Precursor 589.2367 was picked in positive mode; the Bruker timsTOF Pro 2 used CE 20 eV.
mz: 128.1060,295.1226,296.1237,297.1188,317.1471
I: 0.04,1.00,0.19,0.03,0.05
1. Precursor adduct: [2M+H]+
2. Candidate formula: C13H18N4O2S
3. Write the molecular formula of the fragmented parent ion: C26H37N8O4S2+
4. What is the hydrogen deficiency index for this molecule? 7
5. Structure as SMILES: O=C(Nc1nnc(C2CC2)s1)NC1CC2CC(O)C1C2
6. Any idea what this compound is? 1-(5-cyclopropyl-1,3,4-thiadiazol-2-yl)-3-[(1RS,2RS&,4SR,6SR&)-6-hydroxybicyclo[2.2.1]heptan-2-yl]urea
